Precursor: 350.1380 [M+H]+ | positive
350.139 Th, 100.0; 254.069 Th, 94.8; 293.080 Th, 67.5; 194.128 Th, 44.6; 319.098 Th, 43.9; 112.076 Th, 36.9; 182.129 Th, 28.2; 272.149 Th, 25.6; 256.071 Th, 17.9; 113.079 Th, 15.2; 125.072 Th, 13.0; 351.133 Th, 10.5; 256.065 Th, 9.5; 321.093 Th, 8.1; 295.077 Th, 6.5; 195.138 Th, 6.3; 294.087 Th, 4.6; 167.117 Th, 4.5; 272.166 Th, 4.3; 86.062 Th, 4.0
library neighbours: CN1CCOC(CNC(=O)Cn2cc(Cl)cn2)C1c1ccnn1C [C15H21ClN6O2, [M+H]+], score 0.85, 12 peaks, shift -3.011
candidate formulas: C16H20ClN5O2 (+0.5 ppm), C14H16FN7O3 (+2.5 ppm), C13H26ClF2NO3S (+4.9 ppm), C9H22F2N5O5P (-5.6 ppm), C19H16FN5O (-9.1 ppm); 70 CHNOPSFCl formulas within 10 ppm
formula: C16H20ClN5O2
fragments: 319.098 C15H16ClN4O2+; 293.080 C13H14ClN4O2+; 254.069 C11H13ClN3O2+; 182.129 C9H16N3O+; 112.076 C6H10NO+
smiles: CN1CCOC(CNC(=O)c2ccncc2Cl)C1c1ccnn1C
instrument: Bruker timsTOF Pro 2
collision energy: 20 eV
ccs: 199.5
